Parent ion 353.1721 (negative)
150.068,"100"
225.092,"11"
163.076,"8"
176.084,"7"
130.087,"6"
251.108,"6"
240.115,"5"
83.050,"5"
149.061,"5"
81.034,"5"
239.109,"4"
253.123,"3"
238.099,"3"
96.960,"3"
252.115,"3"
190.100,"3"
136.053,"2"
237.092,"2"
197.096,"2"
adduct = [M+HCOO]-
neutral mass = 308.1736
candidate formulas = C16H30ClFS (-0.6 ppm), C16H24N2O4 (+0.9 ppm), C13H25FN2O5 (-2.8 ppm), C17H20N6 (-3.4 ppm), C10H25N6O3P (+4.3 ppm); 12 CHNOPSFCl formulas within 5 ppm
formula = C16H24N2O4
fragments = 163.076 C10H11O2-; 130.087 C6H12NO2-; 83.050 C5H7O-
instrument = Orbitrap ID-X
collision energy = NCE 60
